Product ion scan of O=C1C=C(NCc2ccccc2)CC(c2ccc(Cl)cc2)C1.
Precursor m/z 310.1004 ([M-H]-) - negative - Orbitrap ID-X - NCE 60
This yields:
- tall [30-100%]: 41.9980, 65.9979 [C3NO-], 81.0213 [C4H3NO-], 93.0339 [C6H5O-], 179.0260 [C10H8ClO-]
- medium [5-30%]: 41.0028 [C2HO-], 57.0340 [C3H5O-], 67.0058 [C3HNO-], 107.0371 [C6H5NO-], 125.0154 [C7H6Cl-], 157.0526 [C10H7NO-], 164.0027 [C9H5ClO-], 172.0759 [C11H10NO-], 184.0756 [C12H10NO-], 190.0181 [C11H7ClO-], 198.0910 [C13H12NO-], 203.0268 [C12H8ClO-], 205.0414 [C12H10ClO-], 218.0369 [C12H9ClNO-]
